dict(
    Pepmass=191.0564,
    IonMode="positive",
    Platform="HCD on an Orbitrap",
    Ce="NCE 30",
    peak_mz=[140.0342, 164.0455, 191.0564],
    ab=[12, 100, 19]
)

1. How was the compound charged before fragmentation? [M+H]+
2. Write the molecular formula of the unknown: C8H6N4O2
3. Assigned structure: O=C(O)c1ccnc(-n2cncn2)c1
